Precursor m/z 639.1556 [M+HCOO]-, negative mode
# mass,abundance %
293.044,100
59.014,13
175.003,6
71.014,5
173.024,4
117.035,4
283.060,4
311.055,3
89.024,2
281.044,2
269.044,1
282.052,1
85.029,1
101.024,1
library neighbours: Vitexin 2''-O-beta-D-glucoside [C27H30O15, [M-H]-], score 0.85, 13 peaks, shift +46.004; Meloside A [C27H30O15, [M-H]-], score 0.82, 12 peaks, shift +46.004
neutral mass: 594.1585
candidate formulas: C33H27F4O4P (-1.5 ppm), C27H30O15 (-1.8 ppm), C20H36ClFN4O9S2 (-3.8 ppm), C29H28Cl2N6O4 (+4.2 ppm), C38H27FN2S2 (-4.3 ppm); 452 CHNOPSFCl formulas within 5 ppm
formula: C27H30O15
fragments: 311.055 C17H11O6-; 293.044 C17H9O5-; 283.060 C16H11O5-; 71.014 C3H3O2-; 59.014 C2H3O2-
class: Phenylpropanoids and polyketides > Flavonoids > Flavonoid glycosides
np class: Shikimates and Phenylpropanoids > Flavonoids
name: Vicenin 2
smiles: C(O)C1OC(c2c(O)c(C3OC(CO)C(O)C(O)C3O)c(O)c3c(=O)cc(-c4ccc(O)cc4)oc23)C(O)C(O)C1O
reported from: Passiflora incarnata, Citrus reticulata, Citrus deliciosa, among others
instrument: Orbitrap ID-X
collision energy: 60% (normalized)
